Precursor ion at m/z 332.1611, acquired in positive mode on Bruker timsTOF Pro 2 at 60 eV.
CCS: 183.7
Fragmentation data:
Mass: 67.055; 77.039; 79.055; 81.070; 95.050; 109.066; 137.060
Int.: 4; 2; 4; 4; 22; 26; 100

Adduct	[M+H]+
Formula	C17H21N3O4
Smiles	Cc1oc(C)c(C(=O)N2CCC(n3cc(C(=O)O)cn3)CC2)c1C
